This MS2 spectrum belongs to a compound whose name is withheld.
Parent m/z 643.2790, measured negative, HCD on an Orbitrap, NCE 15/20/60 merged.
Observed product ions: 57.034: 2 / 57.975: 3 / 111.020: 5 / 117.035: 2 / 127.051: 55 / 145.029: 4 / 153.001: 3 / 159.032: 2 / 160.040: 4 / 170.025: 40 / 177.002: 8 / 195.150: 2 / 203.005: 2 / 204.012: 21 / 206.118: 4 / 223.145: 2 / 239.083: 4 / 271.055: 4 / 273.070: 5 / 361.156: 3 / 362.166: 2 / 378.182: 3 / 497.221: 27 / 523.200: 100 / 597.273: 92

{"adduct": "[M+HCOO]-", "formula": "C31H42N4O6S", "groups": "amide, ketone, phenol, carbamate, benzene ring, pyrrolidine, thiazole", "smiles": "CC(C(=O)NC(C(=O)N1CCCC1c1nc(C(=O)c2cccc(O)c2)cs1)C1CCCCC1)N(C)C(=O)OC(C)(C)C", "name": "cIAP1 ligand 1"}
